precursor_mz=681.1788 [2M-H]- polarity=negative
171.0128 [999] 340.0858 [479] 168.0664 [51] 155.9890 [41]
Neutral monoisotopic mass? 341.0933. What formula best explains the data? C15H19NO6S. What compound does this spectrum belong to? 1-[3-(4-methanesulfonylphenoxy)propanoyl]pyrrolidine-3-carboxylic acid. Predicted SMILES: c1cc(S(C)(=O)=O)ccc1OCCC(=O)N1CCC(C(=O)O)C1. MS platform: Bruker timsTOF Pro 2. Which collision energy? stepped 20/40/60 eV. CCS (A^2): 257.8.
